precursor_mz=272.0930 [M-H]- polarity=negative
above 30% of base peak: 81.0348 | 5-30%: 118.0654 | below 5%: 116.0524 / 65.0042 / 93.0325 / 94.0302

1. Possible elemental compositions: C7H17ClFN5O3 (-0.4 ppm), C15H15NO4 (+0.6 ppm), C13H12FN5O (-8.5 ppm); 25 CHNOPSFCl formulas within 10 ppm
2. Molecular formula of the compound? C15H15NO4
3. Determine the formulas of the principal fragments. 118.0654 C8H8N-; 116.0524 C8H6N-; 81.0348 C5H5O-; 65.0042 C4HO-
4. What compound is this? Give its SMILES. c1cc(C(=O)NC(Cc2ccccc2)C(=O)O)oc1C
5. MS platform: Bruker timsTOF Pro 2
6. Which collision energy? 60 eV
7. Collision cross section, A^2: 167.1
